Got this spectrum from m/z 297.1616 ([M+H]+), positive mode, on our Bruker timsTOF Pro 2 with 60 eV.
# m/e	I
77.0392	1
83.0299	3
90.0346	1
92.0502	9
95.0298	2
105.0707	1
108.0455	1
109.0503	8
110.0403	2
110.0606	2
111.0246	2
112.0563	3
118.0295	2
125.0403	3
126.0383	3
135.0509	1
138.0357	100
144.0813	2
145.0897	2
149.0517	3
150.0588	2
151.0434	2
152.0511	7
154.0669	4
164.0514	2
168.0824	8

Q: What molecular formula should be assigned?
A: C15H21FN2O3
Q: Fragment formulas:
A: 168.0824 C9H11FNO+, 154.0669 C8H9FNO+, 152.0511 C8H7FNO+, 138.0357 C7H5FNO+
Q: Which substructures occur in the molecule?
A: amide; alcohol; methoxy; aniline nitrogen; benzene ring; piperazine; aryl fluoride
Q: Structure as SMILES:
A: COc1cccc(F)c1N1CCN(C(=O)C(C)(C)O)CC1
